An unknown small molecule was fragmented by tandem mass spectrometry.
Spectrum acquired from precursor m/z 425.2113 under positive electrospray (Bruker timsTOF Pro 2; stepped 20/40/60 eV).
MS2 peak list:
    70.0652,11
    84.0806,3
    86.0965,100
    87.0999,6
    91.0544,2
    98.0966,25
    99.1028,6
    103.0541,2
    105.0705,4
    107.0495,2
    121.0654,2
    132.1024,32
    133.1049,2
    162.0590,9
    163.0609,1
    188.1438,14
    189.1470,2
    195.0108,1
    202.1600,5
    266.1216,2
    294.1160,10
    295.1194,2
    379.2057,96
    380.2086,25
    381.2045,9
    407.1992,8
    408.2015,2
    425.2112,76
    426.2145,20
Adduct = [M+H]+
Neutral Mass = 424.2032
Precursor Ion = C21H33N2O5S+
Fragments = 379.2057 C20H31N2O3S+, 132.1024 C6H14NO2+, 86.0965 C5H12N+
Neutral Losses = CH2O2 (formic acid (or H2O + CO)) to 379.2057
Diagnostic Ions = 86.0965 = leucine/isoleucine immonium
Formula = C21H32N2O5S
Rdbe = 7
Groups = carboxylic acid, amide, sulfonamide, benzene ring
Smiles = CC(C)CC(NC(=O)CCc1ccc(S(=O)(=O)N2CCCCCC2)cc1)C(=O)O
Name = 2-{3-[4-(azepane-1-sulfonyl)phenyl]propanamido}-4-methylpentanoic acid
